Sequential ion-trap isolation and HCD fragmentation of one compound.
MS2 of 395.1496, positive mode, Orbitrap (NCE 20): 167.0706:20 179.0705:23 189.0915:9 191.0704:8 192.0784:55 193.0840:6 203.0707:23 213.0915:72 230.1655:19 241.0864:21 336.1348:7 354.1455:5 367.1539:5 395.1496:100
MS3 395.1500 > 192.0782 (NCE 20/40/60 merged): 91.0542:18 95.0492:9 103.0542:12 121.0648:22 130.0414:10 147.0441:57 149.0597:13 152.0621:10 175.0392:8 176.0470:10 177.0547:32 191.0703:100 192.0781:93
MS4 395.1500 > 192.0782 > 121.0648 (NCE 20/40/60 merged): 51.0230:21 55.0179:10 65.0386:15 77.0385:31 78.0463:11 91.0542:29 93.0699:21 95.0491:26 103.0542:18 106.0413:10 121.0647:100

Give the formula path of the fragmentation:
C23H23O6+ -(C12H11O3)-> C11H12O3+ -(C3H3O2)-> C8H9O+
Determine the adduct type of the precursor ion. [M+H]+
Candidate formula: C23H22O6
Candidate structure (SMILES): COc1cc2c(cc1OC)C1C(=O)c3ccc4c(c3OC1CO2)C=CC(C)(C)O4
Molecule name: Deguelin
